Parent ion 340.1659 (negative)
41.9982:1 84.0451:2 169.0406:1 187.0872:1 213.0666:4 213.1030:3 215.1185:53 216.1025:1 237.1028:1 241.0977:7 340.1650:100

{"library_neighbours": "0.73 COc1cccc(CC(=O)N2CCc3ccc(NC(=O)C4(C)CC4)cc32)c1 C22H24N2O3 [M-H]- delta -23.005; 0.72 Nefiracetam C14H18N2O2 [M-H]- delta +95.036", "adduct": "[M-H]-", "candidate_formulas": "C11H27N5O5S (-0.3 ppm), C14H23F4N3O2 (+1.6 ppm), C19H23N3O3 (-2.2 ppm); 21 CHNOPSFCl formulas within 5 ppm", "formula": "C19H23N3O3", "precursor_ion": "C19H22N3O3-", "class": "Amino acids, peptides, and analogues", "smiles": "Cc1oc2nc3c(c(NC(=O)CN4CCCC4=O)c2c1C)CCCC3", "name": "Coluracetam", "instrument": "Orbitrap ID-X, MSn scans merged into one pseudo-MS2", "collision_energy": "NCE 20/40/60 merged"}
